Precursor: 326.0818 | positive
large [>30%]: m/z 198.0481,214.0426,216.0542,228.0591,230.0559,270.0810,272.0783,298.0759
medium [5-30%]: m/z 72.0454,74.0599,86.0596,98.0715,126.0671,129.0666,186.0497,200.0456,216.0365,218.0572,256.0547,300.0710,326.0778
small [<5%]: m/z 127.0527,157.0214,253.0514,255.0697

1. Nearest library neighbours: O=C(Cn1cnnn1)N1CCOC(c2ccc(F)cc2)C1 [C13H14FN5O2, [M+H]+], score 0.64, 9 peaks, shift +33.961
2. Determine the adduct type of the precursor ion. [M+H]+
3. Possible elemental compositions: C10H16FN3O6S (+0.4 ppm), C13H13ClFN5O2 (+1.1 ppm), C18H12FNO4 (-1.6 ppm), C16H11F4NO2 (+5.9 ppm), C10H13F2N3O7 (+7.3 ppm); 75 CHNOPSFCl formulas within 10 ppm
4. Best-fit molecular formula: C13H13ClFN5O2
5. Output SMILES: O=C(Cn1cnnn1)N1CCOC(c2ccc(F)c(Cl)c2)C1
6. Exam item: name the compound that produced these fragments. 1-[2-(3-chloro-4-fluorophenyl)morpholin-4-yl]-2-(1H-1,2,3,4-tetrazol-1-yl)ethan-1-one
7. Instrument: Bruker timsTOF Pro 2
8. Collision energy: 20 eV
9. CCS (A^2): 174.9
